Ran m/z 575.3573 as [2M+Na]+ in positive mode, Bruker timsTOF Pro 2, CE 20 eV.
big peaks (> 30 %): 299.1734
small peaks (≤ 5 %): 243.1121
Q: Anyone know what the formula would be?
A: C16H24N2O2
Q: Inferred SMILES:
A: O(c1ccccc1CNC(=O)N(C)CC=C)C(C)(C)C
Q: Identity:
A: 1-{[2-(tert-butoxy)phenyl]methyl}-3-methyl-3-(prop-2-en-1-yl)urea
